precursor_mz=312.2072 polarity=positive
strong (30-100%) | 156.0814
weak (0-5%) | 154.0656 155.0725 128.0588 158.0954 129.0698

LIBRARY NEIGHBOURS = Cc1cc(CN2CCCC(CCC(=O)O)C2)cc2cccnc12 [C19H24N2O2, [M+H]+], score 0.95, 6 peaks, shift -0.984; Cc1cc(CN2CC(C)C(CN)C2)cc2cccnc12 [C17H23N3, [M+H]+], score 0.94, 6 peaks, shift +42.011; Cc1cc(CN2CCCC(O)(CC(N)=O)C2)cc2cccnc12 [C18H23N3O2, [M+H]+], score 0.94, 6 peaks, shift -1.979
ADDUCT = [M+H]+
FORMULA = C19H25N3O
FRAGMENTS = 156.0814 C11H10N+, 154.0656 C11H8N+
SMILES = CCCN1CC(CNCc2cc(C)c3ncccc3c2)CC1=O
INSTRUMENT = Bruker timsTOF Pro 2
COLLISION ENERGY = 40 eV
CCS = 172.2
